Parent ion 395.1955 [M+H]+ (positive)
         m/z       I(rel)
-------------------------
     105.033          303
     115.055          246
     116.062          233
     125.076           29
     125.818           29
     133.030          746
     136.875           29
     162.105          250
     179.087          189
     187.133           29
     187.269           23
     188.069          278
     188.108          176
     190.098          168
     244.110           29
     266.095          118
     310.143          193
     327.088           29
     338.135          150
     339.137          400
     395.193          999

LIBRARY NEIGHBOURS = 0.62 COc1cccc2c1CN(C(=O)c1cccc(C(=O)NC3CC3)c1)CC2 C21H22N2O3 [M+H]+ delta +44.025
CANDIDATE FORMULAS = C23H26N2O4 (-2.6 ppm), C11H26N10O4S (+5.8 ppm), C26H25F3 (-6.6 ppm), C22H31ClO4 (-7.3 ppm); 90 CHNOPSFCl formulas within 10 ppm
FORMULA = C23H26N2O4
PRECURSOR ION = C23H27N2O4+
FRAGMENTS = 339.137 C19H19N2O4+; 310.143 C19H20NO3+; 188.069 C11H10NO2+; 162.105 C11H14O+; 133.030 C8H5O2+; 116.062 C9H8+; 115.055 C9H7+; 105.033 C7H5O+
SMILES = COc1cc2c(cc1OC)CCN(C(=O)c1cccc(C(=O)NC3CC3)c1)CC2
INSTRUMENT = Bruker timsTOF Pro 2
COLLISION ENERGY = stepped 20/40/60 eV
CCS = 247.9
